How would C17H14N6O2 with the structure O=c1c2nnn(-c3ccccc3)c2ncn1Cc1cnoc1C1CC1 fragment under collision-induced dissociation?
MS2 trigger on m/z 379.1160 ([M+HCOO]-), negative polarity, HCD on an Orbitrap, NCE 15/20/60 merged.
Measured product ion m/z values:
```text
44.9977:0.50
64.0061:0.02
65.0140:0.11
65.9980:0.02
107.0120:0.11
117.0453:0.03
183.0431:0.06
184.0510:0.15
212.0571:1.00
```
